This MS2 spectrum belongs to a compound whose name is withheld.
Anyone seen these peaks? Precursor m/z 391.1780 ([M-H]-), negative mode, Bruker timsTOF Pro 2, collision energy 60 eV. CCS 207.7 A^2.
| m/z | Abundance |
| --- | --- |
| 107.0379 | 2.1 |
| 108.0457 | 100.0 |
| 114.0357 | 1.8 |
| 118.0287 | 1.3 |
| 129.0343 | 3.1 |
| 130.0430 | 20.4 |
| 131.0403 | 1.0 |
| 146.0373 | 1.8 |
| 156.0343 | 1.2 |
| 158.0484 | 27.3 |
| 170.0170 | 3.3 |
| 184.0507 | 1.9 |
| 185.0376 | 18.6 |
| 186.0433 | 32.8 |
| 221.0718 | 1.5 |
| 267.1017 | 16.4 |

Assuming [M-H]-, subtracting the adduct gives 391.1780 + 1.0073 = 392.1853 Da for the neutral.
Q: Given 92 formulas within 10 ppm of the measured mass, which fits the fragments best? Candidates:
C15H24N10OS -0.6 ppm, 99%
C13H26FN8O3P +0.8 ppm, 100%
C22H24N4O3 +1.1 ppm, 100%
C12H22F2N10O3 +2.1 ppm, 100%
C12H25FN10O2S -3.6 ppm, 100%
Coverage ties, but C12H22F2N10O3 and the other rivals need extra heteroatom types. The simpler C22H24N4O3 is right (+1.1 ppm; RDBE 13).
Top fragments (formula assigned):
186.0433 C10H6N2O2-, loss of C12H17N2O
158.0484 C9H6N2O-, loss of C13H17N2O2
129.0343 C9H5O-, loss of C13H18N4O2
108.0457 C6H6NO-, loss of C16H17N3O2
Substructures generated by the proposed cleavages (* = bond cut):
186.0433 *Oc1ccc(-c2n[nH]cc2C(*)=O)cc1
158.0484 *Oc1ccc(-c2n[nH]cc2*)cc1
108.0457 *Oc1ccc(C)cn1
Our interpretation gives 2-({1-[3-(4-methoxyphenyl)-1H-pyrazole-4-carbonyl]piperidin-4-yl}oxy)-5-methylpyridine (C22H24N4O3): c1(OC)ccc(-c2n[nH]cc2C(=O)N2CCC(Oc3ccc(C)cn3)CC2)cc1
